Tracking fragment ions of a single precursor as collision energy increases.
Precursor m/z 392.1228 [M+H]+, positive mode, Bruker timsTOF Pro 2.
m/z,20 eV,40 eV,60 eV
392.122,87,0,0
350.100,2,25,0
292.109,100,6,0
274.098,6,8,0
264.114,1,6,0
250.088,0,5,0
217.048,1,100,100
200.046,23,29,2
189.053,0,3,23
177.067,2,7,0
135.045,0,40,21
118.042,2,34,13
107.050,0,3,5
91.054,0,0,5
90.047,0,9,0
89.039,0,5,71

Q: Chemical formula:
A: C19H16F3N3O3
Q: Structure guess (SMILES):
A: Cc1cc(-c2nnco2)ccc1NC(=O)c1ccc(COCC(F)(F)F)cc1
